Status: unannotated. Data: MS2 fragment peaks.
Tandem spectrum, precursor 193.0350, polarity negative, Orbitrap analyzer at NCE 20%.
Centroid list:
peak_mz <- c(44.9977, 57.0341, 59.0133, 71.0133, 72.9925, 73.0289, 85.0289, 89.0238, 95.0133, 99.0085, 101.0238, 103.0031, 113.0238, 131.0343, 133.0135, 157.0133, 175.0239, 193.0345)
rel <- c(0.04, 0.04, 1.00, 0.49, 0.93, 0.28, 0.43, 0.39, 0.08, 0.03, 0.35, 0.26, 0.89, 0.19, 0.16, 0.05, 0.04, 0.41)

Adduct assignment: [M-H]-
Composition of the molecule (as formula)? C6H10O7
Predicted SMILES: O=C(O)C1OC(O)C(O)C(O)C1O
Known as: D-GalA
Known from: Solanum lycopersicum, Eremurus turkestanicus and others
